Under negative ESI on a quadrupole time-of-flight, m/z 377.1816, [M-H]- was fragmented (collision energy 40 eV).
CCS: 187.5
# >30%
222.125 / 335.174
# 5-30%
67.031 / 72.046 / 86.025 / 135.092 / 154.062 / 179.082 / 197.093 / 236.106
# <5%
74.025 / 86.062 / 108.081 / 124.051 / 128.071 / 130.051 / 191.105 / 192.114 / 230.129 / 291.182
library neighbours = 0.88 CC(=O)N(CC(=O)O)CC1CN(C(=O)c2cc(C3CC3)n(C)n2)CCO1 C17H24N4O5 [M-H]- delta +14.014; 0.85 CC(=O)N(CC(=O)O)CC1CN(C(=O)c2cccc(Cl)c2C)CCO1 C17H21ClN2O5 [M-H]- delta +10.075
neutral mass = 378.1903
formula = C18H26N4O5
precursor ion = C18H25N4O5-
rdbe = 8
smiles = CC(=O)N(CC(=O)O)CC1CN(C(=O)c2ccnn2C2CCCC2)CCO1
